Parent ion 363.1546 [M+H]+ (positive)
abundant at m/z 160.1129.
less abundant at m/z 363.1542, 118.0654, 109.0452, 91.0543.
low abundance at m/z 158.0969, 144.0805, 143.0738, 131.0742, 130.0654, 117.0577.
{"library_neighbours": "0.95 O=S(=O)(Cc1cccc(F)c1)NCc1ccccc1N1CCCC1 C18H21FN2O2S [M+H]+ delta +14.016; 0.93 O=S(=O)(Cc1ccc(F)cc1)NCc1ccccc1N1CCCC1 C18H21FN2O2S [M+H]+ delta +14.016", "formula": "C19H23FN2O2S", "fragments": "118.0654 C8H8N+; 109.0452 C7H6F+; 91.0543 C7H7+", "diagnostic_ions": "109.0452 = fluorobenzyl; 91.0543 = benzyl/tropylium", "groups": "aniline nitrogen, sulfonamide, benzene ring, pyrrolidine, aryl fluoride", "smiles": "CN(Cc1ccccc1N1CCCC1)S(=O)(=O)Cc1ccc(F)cc1", "instrument": "Bruker timsTOF Pro 2", "collision_energy": "stepped 20/40/60 eV", "ccs": "178.3"}
